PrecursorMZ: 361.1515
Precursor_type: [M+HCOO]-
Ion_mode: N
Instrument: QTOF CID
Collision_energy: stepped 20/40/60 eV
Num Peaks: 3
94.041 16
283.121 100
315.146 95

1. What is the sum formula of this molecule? C16H20N4O3
2. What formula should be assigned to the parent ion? C17H21N4O5-
3. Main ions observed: 315.146 C16H19N4O3-, 283.121 C15H15N4O2-, 94.041 C4H4N3-
4. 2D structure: COC1CC(CNC(=O)c2cocc2C)N(c2ccncn2)C1
